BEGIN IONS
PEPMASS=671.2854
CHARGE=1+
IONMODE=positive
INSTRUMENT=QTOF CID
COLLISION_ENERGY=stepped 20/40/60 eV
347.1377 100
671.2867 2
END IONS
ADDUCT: [2M+Na]+
NEUTRAL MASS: 324.1474
FORMULA: C19H20N2O3
RDBE: 11
